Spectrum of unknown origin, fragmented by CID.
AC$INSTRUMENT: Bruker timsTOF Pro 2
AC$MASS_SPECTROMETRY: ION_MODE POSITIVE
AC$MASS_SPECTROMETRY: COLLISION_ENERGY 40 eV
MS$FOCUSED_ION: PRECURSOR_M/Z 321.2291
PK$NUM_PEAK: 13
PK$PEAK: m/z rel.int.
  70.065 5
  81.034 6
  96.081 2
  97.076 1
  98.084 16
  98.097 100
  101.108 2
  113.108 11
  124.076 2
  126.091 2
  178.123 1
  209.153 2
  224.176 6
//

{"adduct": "[M+H]+", "fragments": "113.108 C6H13N2+; 98.097 C6H12N+; 98.084 C5H10N2+", "formula": "C17H28N4O2", "smiles": "CN1CCN(CC2CCN(C(=O)NCc3ccoc3)CC2)CC1"}
